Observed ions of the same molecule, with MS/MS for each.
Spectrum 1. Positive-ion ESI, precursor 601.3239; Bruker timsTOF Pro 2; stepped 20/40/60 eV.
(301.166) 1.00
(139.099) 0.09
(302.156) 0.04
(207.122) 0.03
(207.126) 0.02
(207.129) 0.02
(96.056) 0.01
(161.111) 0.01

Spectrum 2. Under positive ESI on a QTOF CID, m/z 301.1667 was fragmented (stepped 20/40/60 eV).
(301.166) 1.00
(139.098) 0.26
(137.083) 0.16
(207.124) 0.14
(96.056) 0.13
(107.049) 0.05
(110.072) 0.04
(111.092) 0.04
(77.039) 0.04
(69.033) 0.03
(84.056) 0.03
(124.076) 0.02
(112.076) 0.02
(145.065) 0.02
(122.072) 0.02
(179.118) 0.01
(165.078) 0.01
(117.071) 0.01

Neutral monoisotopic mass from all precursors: 300.1583 from 601.3239 as [2M+H]+; 300.1594 from 301.1667 as [M+H]+.
Which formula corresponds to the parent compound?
C16H20N4O2
Assigned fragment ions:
from the [2M+H]+ precursor, 301.166 C16H21N4O2+; 139.099 C6H11N4+
Translate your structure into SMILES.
Cc1nnc2n1CCN(C(=O)CCCOc1ccccc1)C2
